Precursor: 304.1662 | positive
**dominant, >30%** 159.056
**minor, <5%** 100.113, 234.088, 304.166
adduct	[M+H]+
candidate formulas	C13H22FN3O4 (-1.7 ppm), C16H21N3O3 (+2.1 ppm), C14H26NO4P (-3.4 ppm), C11H19F2N7O (-9.9 ppm); 20 CHNOPSFCl formulas within 10 ppm
formula	C16H21N3O3
fragments	159.056 C9H7N2O+, 100.113 C6H14N+
smiles	Cn1nc(C(=O)N(CC(=O)O)CC(C)(C)C)c2ccccc21
instrument	Bruker timsTOF Pro 2
collision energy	20 eV
ccs	169.9
